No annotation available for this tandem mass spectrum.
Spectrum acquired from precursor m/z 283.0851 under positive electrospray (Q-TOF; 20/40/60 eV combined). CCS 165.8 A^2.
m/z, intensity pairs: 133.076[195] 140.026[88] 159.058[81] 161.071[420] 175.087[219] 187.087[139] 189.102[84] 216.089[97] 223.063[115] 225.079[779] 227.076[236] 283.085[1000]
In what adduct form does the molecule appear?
[M+H]+
Chemical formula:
C13H15ClN2O3
Assigned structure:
c1cc(NC(=O)COC)cc(Cl)c1N1CCCC1=O
